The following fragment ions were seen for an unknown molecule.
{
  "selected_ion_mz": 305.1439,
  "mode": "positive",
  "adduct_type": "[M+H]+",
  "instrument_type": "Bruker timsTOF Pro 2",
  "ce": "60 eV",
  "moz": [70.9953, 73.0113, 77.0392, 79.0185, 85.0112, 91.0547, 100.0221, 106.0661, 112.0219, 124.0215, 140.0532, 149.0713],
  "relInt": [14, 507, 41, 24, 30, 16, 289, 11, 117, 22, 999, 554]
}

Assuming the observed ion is [M+H]+, M is 305.1439 - 1.0073 = 304.1366 Da.
Accurate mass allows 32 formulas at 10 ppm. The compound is C15H20N4OS (+2.8 ppm, 8 rings plus double bonds).
Peak-by-peak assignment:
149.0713 C8H9N2O+, loss of C7H12N2S
140.0532 C7H10NS+, loss of C8H11N3O
100.0221 C4H6NS+, loss of C11H15N3O
Fragment-to-structure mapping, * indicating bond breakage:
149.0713 *C(=O)c1cc2n(n1)CCCC2
140.0532 *C(C)(C)c1ncc(C)s1
100.0221 *c1ncc(C)s1
Thus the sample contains N-[2-(5-methyl-1,3-thiazol-2-yl)propan-2-yl]-4H,5H,6H,7H-pyrazolo[1,5-a]pyridine-2-carboxamide (C15H20N4OS), drawn as Cc1cnc(C(C)(C)NC(=O)c2cc3n(n2)CCCC3)s1.
